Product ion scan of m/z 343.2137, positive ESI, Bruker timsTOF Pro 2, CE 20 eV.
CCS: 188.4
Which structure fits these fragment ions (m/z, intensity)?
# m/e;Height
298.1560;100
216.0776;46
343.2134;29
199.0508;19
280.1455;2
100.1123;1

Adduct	[M+H]+
Neutral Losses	C2H7N (dimethylamine or ethylamine) to 298.1560
Formula	C19H26N4O2
Groups	amide, tertiary amine, pyridine
Smiles	CCC(CC)(CNC(=O)c1ccc(-c2ccncc2)[nH]c1=O)N(C)C
